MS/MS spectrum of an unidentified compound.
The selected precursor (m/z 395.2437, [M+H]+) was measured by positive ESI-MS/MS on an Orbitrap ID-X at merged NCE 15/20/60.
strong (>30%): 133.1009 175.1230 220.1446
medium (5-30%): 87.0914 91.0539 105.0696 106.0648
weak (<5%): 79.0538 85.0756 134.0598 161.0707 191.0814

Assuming [M+H]+, what neutral mass results? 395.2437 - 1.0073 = 394.2364 Da.
Candidate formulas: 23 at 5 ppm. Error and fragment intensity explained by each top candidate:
C18H31ClN8 +1.0 ppm, 99%
C23H30N4O2 -1.1 ppm, 100%
C22H34O6 +2.2 ppm, 71%
C16H27FN10O +2.8 ppm, 99%
C20H31FN4O3 -4.0 ppm, 100%
Rather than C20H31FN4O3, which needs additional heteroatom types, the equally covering C23H30N4O2 is selected (-1.1 ppm, RDBE 11).
Interpreting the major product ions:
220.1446 C12H18N3O+, loss of C11H13NO
175.1230 C11H15N2+, loss of C12H16N2O2
161.0707 C9H9N2O+, loss of C14H22N2O
134.0598 C8H8NO+, loss of C15H23N3O
133.1009 C10H13+, loss of C13H18N4O2
106.0648 C7H8N+, loss of C16H23N3O2
105.0696 C8H9+, loss of C15H22N4O2
91.0539 C7H7+, loss of C16H24N4O2; benzyl/tropylium
87.0914 C4H11N2+, loss of C19H20N2O2
Note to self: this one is Cc1cc(C)c(CNC(=O)N2CCN(C(C(N)=O)c3ccccc3)CC2)c(C)c1, C23H30N4O2.
Heads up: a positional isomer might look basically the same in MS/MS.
